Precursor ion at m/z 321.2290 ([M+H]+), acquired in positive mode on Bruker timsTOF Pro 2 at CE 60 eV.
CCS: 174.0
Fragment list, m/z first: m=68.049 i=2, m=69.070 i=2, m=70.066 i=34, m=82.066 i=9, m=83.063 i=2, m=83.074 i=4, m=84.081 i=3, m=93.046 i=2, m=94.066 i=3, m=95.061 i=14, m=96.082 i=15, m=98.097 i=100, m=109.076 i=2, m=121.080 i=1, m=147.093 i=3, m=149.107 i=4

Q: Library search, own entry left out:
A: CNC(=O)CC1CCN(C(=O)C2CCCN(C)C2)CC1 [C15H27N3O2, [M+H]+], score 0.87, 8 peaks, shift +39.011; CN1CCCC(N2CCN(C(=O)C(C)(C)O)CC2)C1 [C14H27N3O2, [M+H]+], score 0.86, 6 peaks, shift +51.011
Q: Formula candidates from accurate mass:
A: C17H28N4O2 (+1.6 ppm), C14H29FN4O3 (-2.0 ppm), C15H27F3N4 (+9.2 ppm), C12H26F2N8 (-9.8 ppm); 14 CHNOPSFCl formulas within 10 ppm
Q: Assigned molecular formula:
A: C17H28N4O2
Q: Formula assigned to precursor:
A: C17H29N4O2+
Q: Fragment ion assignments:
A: 98.097 C6H12N+; 96.082 C6H10N+; 70.066 C4H8N+
Q: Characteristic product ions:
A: 84.081 = tetrahydropyridinium (piperidine type)
Q: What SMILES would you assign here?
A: CN1CCC(OCC(=O)N2CCCC(c3cnn(C)c3)C2)CC1
